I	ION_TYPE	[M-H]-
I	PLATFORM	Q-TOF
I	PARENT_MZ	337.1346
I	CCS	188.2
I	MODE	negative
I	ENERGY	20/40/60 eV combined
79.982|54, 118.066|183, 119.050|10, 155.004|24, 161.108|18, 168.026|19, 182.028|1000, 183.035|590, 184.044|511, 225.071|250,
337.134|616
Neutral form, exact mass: 338.1413. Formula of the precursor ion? C15H21N4O3S-. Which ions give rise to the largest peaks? 225.071 C10H13N2O2S-, 184.044 C8H10NO2S-, 182.028 C8H8NO2S-, 79.982 H2NO2S-. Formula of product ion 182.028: C8H8NO2S-. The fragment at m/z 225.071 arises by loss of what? C5H8N2O. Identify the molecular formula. C15H22N4O3S. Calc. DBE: 7. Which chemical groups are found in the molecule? tertiary amine; sulfonamide; benzene ring. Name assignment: 3-(1-{methyl[(3-propyl-1,2,4-oxadiazol-5-yl)methyl]amino}ethyl)benzene-1-sulfonamide. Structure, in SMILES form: CCCc1noc(CN(C)C(C)c2cccc(S(N)(=O)=O)c2)n1.
